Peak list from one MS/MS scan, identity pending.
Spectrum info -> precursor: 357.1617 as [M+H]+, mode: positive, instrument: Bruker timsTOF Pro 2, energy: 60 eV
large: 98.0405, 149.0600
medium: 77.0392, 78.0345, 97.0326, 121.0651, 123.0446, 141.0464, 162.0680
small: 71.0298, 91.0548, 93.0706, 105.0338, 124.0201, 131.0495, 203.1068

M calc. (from [M+H]+): 357.1617 - 1.0073 = 356.1544 Da
Mass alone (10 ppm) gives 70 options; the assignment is C20H21FN2O3, error +2.3 ppm, RDBE 11.
Fragment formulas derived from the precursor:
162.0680 C10H10O2+, loss of C10H12FN2O
149.0600 C9H9O2+, loss of C11H13FN2O
141.0464 C6H6FN2O+, loss of C14H16O2
124.0201 C6H3FNO+, loss of C14H19NO2
123.0446 C7H7O2+, loss of C13H15FN2O
121.0651 C8H9O+, loss of C12H13FN2O2
105.0338 C7H5O+, loss of C13H17FN2O2
98.0405 C5H5FN+, loss of C15H17NO3
97.0326 C5H4FN+, loss of C15H18NO3
These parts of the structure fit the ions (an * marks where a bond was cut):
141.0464 *NC(=O)c1ccncc1F
124.0201 *C(=O)c1ccncc1F
98.0405 *c1ccncc1F
97.0326 *c1ccncc1F
Hence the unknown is O=C(NCC1(c2ccc3c(c2)OCCO3)CCCC1)c1ccncc1F, corresponding to C20H21FN2O3.
